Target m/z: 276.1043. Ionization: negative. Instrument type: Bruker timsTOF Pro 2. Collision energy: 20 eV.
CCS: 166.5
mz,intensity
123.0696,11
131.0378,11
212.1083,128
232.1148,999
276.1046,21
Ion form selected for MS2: [M-H]-. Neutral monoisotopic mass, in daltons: 277.1114. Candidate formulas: C15H16FNO3 (+0.6 ppm), C8H16FN7OS (-1.9 ppm), C9H17FN5O2P (+4.3 ppm), C13H16ClN5 (+7.8 ppm), C8H19N7S2 (-10.0 ppm); 22 CHNOPSFCl formulas within 10 ppm. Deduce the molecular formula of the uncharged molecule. C15H16FNO3. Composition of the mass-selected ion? C15H15FNO3-. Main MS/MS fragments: 232.1148 C14H15FNO-, 212.1083 C14H14NO-. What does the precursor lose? CO2 (carbon dioxide) to 232.1148. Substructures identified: carboxylic acid, amide, benzene ring, aryl fluoride. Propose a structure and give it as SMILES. O=C(O)Cc1ccc(NC(=O)C2CC=CCC2)cc1F. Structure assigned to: 2-[4-(cyclohex-3-ene-1-amido)-2-fluorophenyl]acetic acid.
